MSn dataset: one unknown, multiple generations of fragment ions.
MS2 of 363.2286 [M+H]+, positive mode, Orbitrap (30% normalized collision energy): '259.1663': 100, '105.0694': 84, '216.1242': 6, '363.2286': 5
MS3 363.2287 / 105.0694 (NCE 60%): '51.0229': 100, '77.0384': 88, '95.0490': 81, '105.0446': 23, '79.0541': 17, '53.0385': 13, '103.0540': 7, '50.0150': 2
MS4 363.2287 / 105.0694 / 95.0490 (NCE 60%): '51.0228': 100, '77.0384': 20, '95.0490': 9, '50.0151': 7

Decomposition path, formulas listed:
C21H27N6+, minus C13H18N6 gives C8H9+
Q: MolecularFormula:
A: C21H26N6
Q: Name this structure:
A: 4-(3,5-dimethyl-1H-pyrazol-1-yl)-6-[4-(1-phenylethyl)piperazin-1-yl]pyrimidine
Q: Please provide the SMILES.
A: Cc1cc(C)n(-c2cc(N3CCN(C(C)c4ccccc4)CC3)ncn2)n1
